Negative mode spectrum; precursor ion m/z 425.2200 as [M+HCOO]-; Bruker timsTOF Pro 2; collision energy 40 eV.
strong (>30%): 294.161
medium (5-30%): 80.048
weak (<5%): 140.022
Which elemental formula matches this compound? C22H28N4O2. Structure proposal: N(C(=O)N1CCC(C(=O)NC(c2ccccc2)c2ccccn2)CC1)C(C)C.
